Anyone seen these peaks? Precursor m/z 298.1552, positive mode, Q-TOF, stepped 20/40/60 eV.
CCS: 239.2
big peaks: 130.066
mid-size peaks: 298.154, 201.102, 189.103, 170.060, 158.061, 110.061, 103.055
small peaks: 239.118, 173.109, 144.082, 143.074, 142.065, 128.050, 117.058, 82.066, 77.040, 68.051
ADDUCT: [M+H]+
FORMULA: C17H19N3O2
PRECURSOR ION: C17H20N3O2+
FRAGMENTS: 201.102 C12H13N2O+, 189.103 C11H13N2O+, 170.060 C11H8NO+, 130.066 C9H8N+, 110.061 C6H8NO+
GROUPS: amide, benzene ring, indole
SMILES: Cc1noc(C)c1CN(C)C(=O)Cc1c[nH]c2ccccc12
